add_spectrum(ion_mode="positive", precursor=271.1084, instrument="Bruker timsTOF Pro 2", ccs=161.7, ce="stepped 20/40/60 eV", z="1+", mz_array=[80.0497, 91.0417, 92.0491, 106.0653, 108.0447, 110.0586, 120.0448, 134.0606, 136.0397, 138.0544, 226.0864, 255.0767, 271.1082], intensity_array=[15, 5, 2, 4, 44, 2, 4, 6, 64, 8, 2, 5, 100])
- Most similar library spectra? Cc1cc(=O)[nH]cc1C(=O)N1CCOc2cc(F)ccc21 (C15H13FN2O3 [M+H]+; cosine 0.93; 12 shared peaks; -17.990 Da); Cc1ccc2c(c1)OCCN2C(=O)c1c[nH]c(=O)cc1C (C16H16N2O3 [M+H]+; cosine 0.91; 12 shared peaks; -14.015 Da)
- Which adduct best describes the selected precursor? [M+H]+
- Possible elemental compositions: C15H14N2O3 (+2.5 ppm), C7H19ClN6OS (-6.8 ppm), C12H18N2O3S (-10.0 ppm); 29 CHNOPSFCl formulas within 10 ppm
- What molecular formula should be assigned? C15H14N2O3
- Assign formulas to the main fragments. 136.0397 C7H6NO2+; 108.0447 C6H6NO+; 80.0497 C5H6N+
- Calc. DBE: 10
- Groups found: amide; benzene ring; pyridine
- Putative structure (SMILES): Cc1cc(=O)[nH]cc1C(=O)N1CCOc2ccccc21
